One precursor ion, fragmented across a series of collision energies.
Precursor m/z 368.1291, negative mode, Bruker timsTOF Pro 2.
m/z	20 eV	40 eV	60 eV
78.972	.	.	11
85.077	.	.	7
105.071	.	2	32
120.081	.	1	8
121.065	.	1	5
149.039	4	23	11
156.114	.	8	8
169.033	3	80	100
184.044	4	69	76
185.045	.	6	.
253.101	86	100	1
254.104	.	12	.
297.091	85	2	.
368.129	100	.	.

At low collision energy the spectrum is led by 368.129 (C16H22N3O5S-); at high energy, 169.033 (C8H9O2S-) takes over.
Adduct: [M-H]-
Fragments: 297.091 C13H17N2O4S-; 253.101 C12H17N2O2S-; 184.044 C8H10NO2S-; 169.033 C8H9O2S-; 149.039 C4H9N2O2S-; 105.071 C8H9-; 78.972 HNO2S-
Formula: C16H23N3O5S
Smiles: CCNC(=O)N1CCN(S(=O)(=O)c2cc(C(=O)O)cc(C)c2C)CC1
